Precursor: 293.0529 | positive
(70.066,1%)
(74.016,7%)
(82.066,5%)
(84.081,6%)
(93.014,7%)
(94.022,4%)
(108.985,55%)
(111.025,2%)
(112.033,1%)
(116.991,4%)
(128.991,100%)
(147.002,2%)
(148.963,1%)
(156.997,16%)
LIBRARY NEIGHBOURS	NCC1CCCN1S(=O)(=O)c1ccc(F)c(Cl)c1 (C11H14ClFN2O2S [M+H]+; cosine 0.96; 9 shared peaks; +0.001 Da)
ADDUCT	[M+H]+
FORMULA	C11H14ClFN2O2S
FRAGMENTS	128.991 C6H3ClF+, 93.014 C6H2F+, 84.081 C5H10N+
SMILES	NCC1CCCN1S(=O)(=O)c1cc(F)ccc1Cl
INSTRUMENT	Bruker timsTOF Pro 2
COLLISION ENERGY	60 eV
CCS	160.9
